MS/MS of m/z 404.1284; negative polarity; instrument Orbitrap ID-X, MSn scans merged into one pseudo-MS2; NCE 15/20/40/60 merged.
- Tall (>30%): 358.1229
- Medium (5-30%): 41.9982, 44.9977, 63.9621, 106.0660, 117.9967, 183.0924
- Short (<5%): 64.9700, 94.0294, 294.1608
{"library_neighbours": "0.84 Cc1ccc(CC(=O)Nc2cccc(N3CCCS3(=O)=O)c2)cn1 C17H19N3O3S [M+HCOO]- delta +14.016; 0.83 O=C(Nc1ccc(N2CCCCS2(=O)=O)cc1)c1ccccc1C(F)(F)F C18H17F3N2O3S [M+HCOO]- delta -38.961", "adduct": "[M+HCOO]-", "formula": "C18H21N3O3S", "diagnostic_ions": "41.9982 = cyanate", "smiles": "CN(c1ccccc1)c1ccc(C(=O)NC2CCS(=O)(=O)CC2)cn1"}
